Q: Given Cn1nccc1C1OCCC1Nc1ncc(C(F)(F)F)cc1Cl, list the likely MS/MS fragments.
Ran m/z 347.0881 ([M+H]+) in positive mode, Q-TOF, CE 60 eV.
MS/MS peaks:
# BIG PEAKS (> 30 %)
83.061 [C4H7N2+]; 95.061 [C5H7N2+]; 151.087 [C8H11N2O+]; 179.982 [C6H2ClF3N+]; 209.010 [C7H5ClF3N2+]; 118.053 [C7H6N2+]; 109.040 [C5H5N2O+]
# MID-SIZE PEAKS (5–30 %)
69.034 [C4H5O+]; 199.048 [C9H6F3N2+]; 235.025 [C9H7ClF3N2+]; 133.077; 92.050 [C6H6N+]; 77.039; 106.065 [C7H8N+]
Collision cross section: 175.8
